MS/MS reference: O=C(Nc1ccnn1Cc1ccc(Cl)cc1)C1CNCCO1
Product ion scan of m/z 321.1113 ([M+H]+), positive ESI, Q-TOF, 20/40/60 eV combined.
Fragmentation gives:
86.060 16
89.039 11
90.047 4
99.000 5
125.016 100
208.064 33
220.063 7
321.112 23
